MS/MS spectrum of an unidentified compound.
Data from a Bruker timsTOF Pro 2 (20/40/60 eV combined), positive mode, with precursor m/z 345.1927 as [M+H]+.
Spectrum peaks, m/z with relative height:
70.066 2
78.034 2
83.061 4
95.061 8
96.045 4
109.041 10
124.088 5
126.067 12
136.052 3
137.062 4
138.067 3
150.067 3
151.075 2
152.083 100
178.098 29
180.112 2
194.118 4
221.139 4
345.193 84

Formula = C18H24N4O3
Smiles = COc1ccnc(N2CCN(CCOc3ccccc3OC)CC2)n1
